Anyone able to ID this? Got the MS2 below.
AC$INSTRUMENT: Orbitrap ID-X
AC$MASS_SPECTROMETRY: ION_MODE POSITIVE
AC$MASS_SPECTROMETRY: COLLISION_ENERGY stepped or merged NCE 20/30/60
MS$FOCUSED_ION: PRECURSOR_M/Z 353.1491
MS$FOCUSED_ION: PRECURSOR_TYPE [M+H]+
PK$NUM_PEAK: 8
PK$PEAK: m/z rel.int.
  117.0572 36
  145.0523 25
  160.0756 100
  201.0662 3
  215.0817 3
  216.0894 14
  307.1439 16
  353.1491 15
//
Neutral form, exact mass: 352.1423
Parent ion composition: C20H21N2O4+
Q: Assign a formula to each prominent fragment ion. 160.0756 C10H10NO+, 145.0523 C9H7NO+, 117.0572 C8H7N+
Ion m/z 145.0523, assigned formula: C9H7NO+
Identify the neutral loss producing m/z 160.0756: C10H11NO3
Formula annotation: C20H20N2O4
Ring/double-bond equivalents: 12
Superclass/class: Amino acids, peptides, and analogues
Functional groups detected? carboxylic acid; amide; methoxy; benzene ring; indole
Give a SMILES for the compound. c1(OC)ccc2c(ccn2CC(=O)NC(Cc2ccccc2)C(=O)O)c1
